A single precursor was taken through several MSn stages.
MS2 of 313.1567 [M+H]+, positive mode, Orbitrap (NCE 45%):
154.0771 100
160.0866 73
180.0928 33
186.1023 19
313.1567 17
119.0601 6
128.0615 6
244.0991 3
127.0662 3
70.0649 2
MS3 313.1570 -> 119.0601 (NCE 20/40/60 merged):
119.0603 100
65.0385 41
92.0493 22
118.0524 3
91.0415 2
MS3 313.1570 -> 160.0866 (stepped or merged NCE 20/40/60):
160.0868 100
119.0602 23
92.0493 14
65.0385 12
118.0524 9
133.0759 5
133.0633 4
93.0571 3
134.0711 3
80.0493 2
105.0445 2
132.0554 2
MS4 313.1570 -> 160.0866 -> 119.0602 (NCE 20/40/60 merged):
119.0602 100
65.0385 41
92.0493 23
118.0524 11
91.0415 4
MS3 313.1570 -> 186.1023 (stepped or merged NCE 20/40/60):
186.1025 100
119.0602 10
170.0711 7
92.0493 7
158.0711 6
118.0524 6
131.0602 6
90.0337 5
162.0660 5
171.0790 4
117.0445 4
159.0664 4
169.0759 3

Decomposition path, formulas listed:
C16H18FN6+ -(C9H11FN4)-> C7H7N2+
C16H18FN6+ -(C7H8FN3)-> C9H10N3+ -(C2H3N)-> C7H7N2+
C16H18FN6+ -(C5H6FN3)-> C11H12N3+
Assigned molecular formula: C16H17FN6. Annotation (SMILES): C1CN(c2nc3ccccc3[nH]2)CCN1c1ncnc(C)c1F.
